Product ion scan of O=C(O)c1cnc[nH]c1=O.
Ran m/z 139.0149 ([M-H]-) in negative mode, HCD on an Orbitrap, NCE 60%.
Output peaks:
{41.003 = 64, 41.998 = 21, 95.025 = 100}
